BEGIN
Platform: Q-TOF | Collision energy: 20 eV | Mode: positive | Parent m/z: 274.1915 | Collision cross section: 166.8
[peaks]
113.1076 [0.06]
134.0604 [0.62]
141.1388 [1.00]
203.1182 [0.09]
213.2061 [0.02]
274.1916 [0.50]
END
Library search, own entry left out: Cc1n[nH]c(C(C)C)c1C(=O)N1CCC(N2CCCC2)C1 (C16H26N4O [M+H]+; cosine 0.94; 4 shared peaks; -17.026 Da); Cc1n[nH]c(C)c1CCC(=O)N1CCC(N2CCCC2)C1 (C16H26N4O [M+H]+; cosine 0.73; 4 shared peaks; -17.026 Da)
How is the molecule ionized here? [M+H]+
Formulas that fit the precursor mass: C16H23N3O (+0.4 ppm), C13H24FN3O2 (-3.8 ppm), C11H23F4N3 (+5.2 ppm), C15H28ClNO (-6.3 ppm); 6 CHNOPSFCl formulas within 10 ppm
Composition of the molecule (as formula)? C16H23N3O
Does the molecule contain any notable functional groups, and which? amide, tertiary amine, pyridine, pyrrolidine
Putative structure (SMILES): Cc1ccncc1CC(=O)N1CCC(N2CCCC2)C1
